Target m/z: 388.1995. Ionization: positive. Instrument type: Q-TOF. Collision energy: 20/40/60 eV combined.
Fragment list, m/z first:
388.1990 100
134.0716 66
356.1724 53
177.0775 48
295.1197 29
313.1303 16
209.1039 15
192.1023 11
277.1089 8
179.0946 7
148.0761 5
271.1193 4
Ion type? [M+H]+
Predicted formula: C19H25N5O4
Double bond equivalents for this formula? 10
What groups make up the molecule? phenol, methoxy, urea, benzene ring, morpholine
SMILES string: COCc1nc2n(n1)CC(NC(=O)N1CCOC(c3cccc(O)c3)C1)CC2
